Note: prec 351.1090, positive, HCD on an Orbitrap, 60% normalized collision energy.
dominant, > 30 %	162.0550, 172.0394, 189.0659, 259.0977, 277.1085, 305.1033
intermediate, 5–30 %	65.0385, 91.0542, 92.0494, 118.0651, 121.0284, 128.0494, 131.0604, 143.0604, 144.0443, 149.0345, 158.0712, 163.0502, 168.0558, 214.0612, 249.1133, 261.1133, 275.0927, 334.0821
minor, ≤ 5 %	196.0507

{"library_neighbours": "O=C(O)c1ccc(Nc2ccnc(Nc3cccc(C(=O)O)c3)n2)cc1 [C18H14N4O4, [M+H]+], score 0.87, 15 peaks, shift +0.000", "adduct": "[M+H]+", "neutral_mass": "350.1015", "formula": "C18H14N4O4", "fragments": "334.0821 C18H12N3O4+, 305.1033 C17H13N4O2+, 277.1085 C16H13N4O+, 261.1133 C16H13N4+, 259.0977 C16H11N4+, 214.0612 C11H8N3O2+, 168.0558 C10H6N3+, 121.0284 C7H5O2+", "smiles": "O=C(O)c1cccc(Nc2ccnc(Nc3cccc(C(=O)O)c3)n2)c1"}
